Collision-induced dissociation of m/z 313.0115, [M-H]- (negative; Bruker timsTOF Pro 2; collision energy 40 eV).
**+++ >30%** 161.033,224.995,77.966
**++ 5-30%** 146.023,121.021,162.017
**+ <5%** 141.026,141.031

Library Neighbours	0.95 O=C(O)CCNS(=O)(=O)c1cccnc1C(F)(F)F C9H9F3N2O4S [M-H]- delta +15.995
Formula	C9H9F3N2O5S
Precursor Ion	C9H8F3N2O5S-
Fragments	224.995 C6H4F3N2O2S-, 146.023 C6H3F3N-, 77.966 NO2S-
Smiles	O=C(O)C(O)CNS(=O)(=O)c1cccnc1C(F)(F)F
